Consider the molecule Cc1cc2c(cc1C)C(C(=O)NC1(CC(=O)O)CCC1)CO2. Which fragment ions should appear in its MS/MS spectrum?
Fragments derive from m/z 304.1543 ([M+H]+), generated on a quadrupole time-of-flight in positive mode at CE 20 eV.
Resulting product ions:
147.0812:999[C10H11O+] 286.1444:692[C17H20NO3+] 244.1337:588[C15H18NO2+] 192.1024:194[C11H14NO2+] 304.1548:180[C17H22NO4+] 95.0492:169[C6H7O+] 130.0869:103[C6H12NO2+] 119.0860:38[C9H11+] 112.0763:27[C6H10NO+] 70.0659:26[C4H8N+] 113.0599:21[C6H9O2+]
CCS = 169.7
